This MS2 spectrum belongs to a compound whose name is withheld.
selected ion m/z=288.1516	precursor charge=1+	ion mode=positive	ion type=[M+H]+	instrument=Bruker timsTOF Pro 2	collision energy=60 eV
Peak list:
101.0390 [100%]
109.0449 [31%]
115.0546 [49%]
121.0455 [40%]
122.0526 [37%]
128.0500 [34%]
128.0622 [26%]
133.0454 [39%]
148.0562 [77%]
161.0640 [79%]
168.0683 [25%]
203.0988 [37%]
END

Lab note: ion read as [M+H]+, so M = 288.1516 - 1.0073 = 287.1443 Da.
At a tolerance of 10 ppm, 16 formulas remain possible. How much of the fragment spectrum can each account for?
C16H18FN3O +3.2 ppm, 100%
C19H17N3 +7.2 ppm, 41%
C9H15F2N9 +8.6 ppm, 94%
Taking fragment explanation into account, C16H18FN3O ranks highest (+3.2 ppm; RDBE 9).
Peak-by-peak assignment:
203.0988 C12H12FN2+, loss of C4H7NO
161.0640 C10H8FN+, loss of C6H11N2O
148.0562 C9H7FN+, loss of C7H12N2O
122.0526 C8H7F+, loss of C8H12N3O
121.0455 C8H6F+, loss of C8H13N3O
109.0449 C7H6F+, loss of C9H13N3O; fluorobenzyl
101.0390 C8H5+, loss of C8H14FN3O
Fragmentation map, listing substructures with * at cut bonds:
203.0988 *C(C)c1ccc(-n2cc(C)cn2)c(F)c1
122.0526 *c1ccc(C(*)C)cc1F
121.0455 *c1ccc(C(*)C)cc1F
Taken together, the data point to Cc1cnn(-c2ccc(C(C)NC(=O)C3CC3)cc2F)c1 (C16H18FN3O).
Spatial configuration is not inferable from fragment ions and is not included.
